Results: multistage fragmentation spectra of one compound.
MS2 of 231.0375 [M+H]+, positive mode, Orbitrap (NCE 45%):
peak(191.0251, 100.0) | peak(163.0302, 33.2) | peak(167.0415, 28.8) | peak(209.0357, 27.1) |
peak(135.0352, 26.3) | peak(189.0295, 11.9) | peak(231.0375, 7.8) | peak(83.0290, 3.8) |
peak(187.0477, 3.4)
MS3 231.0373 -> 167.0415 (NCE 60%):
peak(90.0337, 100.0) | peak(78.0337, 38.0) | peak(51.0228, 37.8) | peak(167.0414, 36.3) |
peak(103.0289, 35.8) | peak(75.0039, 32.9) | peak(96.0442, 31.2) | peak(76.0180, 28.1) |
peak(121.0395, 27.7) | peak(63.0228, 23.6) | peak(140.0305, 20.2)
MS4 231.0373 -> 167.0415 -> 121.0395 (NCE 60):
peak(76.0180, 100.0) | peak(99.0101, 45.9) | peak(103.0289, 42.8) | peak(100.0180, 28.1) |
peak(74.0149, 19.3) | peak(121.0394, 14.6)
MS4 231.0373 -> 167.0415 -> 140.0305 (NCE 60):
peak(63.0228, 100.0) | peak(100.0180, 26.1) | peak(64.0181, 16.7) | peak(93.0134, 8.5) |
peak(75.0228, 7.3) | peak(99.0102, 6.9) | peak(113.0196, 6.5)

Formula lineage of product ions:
C9H6F3N2O2+ -(CHFO2)-> C8H5F2N2+ -(CHN)-> C7H4F2N+
Question: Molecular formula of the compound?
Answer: C9H5F3N2O2
Question: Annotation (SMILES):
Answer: O=C(O)c1c(C(F)(F)F)nc2ccccn12
